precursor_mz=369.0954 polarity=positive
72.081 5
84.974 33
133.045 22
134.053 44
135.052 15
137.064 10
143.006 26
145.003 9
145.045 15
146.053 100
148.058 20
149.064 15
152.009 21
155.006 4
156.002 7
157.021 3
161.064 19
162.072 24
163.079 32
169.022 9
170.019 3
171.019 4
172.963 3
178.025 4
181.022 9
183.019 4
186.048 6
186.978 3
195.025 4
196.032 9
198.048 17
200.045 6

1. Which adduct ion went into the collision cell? [M+H]+
2. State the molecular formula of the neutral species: C16H18ClFN4OS
3. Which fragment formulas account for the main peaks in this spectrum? 163.079 C10H10FN+, 146.053 C10H7F+, 134.053 C9H7F+
4. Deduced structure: CC(C)N1CCC(NC(=O)c2csnn2)C1c1ccc(Cl)c(F)c1
5. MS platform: Bruker timsTOF Pro 2
6. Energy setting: 60 eV
7. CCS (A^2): 187.3
